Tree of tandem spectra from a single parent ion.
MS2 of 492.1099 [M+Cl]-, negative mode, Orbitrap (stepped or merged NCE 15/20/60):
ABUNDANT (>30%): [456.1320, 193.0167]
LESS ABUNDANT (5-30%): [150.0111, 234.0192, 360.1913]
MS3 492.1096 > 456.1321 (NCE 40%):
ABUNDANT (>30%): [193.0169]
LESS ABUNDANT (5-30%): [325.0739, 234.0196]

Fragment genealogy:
C23H24Cl2N3O5- -(ClH)-> C23H23ClN3O5-
Identify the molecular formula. C23H24ClN3O5. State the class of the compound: Indoles and derivatives / Indolecarboxylic acids and derivatives. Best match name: Ingliforib. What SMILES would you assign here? O=C(NC(Cc1ccccc1)C(O)C(=O)N1CC(O)C(O)C1)c1cc2cc(Cl)ccc2[nH]1.
